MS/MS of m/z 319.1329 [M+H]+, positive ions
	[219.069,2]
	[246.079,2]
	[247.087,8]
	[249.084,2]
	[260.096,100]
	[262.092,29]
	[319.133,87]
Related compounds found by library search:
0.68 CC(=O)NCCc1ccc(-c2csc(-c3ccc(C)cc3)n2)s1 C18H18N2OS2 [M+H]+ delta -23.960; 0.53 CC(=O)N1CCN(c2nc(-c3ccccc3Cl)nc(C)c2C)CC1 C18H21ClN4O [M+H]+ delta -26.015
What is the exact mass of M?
318.1247
Proposed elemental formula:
C16H19ClN4O
Putative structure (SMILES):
CNC(=O)CN(C)Cc1cc(C)nc(-c2ccc(Cl)cc2)n1
Instrument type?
Bruker timsTOF Pro 2
CE:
20 eV
Collision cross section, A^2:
176.0
